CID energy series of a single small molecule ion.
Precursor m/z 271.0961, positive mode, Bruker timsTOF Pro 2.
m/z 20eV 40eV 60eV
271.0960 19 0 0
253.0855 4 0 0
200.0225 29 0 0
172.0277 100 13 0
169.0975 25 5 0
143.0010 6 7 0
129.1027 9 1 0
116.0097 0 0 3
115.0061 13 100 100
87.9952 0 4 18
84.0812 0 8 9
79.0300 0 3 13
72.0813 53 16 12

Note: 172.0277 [C6H7ClN3O+] is the top peak at low CE, replaced by 115.0061 [C4H4ClN2+] once the energy is high.
Question: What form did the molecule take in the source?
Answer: [M+H]+
Question: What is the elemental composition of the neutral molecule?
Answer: C11H15ClN4O2
Question: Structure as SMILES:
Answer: O=C(Cn1cc(Cl)cn1)NCC(=O)N1CCCC1
